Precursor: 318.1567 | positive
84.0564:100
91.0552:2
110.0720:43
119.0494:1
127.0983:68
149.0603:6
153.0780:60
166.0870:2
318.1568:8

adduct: [M+H]+
candidate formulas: C8H25ClN7O2P (-0.5 ppm), C15H19N5O3 (+2.0 ppm), C15H27NO2S2 (+3.5 ppm), C14H24ClN3O3 (-3.8 ppm), C15H22ClF2N3 (+7.5 ppm); 31 CHNOPSFCl formulas within 10 ppm
formula: C15H19N5O3
groups: urea, benzene ring
smiles: C(Cc1ccc2c(c1)OCO2)NC(=O)NC(C)c1nncn1C
instrument: Bruker timsTOF Pro 2
collision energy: stepped 20/40/60 eV
ccs: 164.0
